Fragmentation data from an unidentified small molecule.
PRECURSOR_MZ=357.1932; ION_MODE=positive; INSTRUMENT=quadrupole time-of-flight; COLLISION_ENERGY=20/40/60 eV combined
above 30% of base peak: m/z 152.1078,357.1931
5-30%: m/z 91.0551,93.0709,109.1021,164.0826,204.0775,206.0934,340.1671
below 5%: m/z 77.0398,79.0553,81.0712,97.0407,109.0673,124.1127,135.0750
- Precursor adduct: [M+H]+
- Molecular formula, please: C19H24N4O3
- Structural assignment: Cc1nc(COc2ccc(NC(=O)CC3CC4CCC(C3)N4)cc2)no1
- Name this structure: 2-{8-azabicyclo[3.2.1]octan-3-yl}-N-{4-[(5-methyl-1,2,4-oxadiazol-3-yl)methoxy]phenyl}acetamide
